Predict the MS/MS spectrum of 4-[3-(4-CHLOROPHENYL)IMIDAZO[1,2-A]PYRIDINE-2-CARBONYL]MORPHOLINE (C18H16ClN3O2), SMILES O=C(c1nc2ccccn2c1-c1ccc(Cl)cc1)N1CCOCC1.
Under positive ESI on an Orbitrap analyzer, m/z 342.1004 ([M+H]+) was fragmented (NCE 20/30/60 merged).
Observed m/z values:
[192.0683,24%]
[220.0633,57%]
[226.0295,3%]
[227.0373,13%]
[255.0322,5%]
[273.0424,100%]
[342.1001,59%]
